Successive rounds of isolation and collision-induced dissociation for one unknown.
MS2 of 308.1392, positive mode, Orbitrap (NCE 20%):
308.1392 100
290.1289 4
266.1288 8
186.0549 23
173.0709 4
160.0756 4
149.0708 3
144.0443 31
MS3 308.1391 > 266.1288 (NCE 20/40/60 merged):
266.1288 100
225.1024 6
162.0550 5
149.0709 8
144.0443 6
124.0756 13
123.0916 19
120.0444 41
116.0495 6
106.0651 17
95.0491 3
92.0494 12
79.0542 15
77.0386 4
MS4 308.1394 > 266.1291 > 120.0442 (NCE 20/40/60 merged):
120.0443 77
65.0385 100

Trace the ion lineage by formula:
C18H18N3O2+ -(C2H2O)-> C16H16N3O+ -(C9H10N2)-> C7H6NO+
{"adduct": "[M+H]+", "formula": "C18H17N3O2", "smiles": "Cc1cc(C)nc(NC(=O)c2c(-c3ccccc3)noc2C)c1"}
